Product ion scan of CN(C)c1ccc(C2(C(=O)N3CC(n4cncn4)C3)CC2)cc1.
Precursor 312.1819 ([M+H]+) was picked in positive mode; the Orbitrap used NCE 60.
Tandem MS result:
LARGE, > 30 %:
160.112 [C11H14N+], 145.089 [C10H11N+], 144.081 [C10H10N+], 132.081 [C9H10N+], 131.073 [C9H9N+], 118.065 [C8H8N+]
MEDIUM, 5–30 %:
158.096 [C11H12N+], 130.065 [C9H8N+]
